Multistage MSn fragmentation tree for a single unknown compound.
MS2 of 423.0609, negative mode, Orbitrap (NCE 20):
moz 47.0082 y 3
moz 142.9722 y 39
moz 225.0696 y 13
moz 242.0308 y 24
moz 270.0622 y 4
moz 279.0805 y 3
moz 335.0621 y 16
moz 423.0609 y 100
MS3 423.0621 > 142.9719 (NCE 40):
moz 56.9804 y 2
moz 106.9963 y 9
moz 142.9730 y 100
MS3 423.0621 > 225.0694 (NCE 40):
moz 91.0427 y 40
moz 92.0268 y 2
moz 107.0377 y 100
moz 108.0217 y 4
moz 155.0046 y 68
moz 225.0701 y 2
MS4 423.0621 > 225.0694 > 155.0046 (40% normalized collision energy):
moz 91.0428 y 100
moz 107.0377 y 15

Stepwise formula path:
C19H20ClN2O3S2- -(C13H16N2O3S)-> C6H4ClS-
Which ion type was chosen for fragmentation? [M-H]-
What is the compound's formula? C19H21ClN2O3S2
Suggested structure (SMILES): CC(Sc1ccc(Cl)cc1)C(=O)Nc1ccc(S(=O)(=O)N2CCCC2)cc1
So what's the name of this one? 2-[(4-chlorophenyl)sulfanyl]-N-[4-(1-pyrrolidinylsulfonyl)phenyl]propanamide
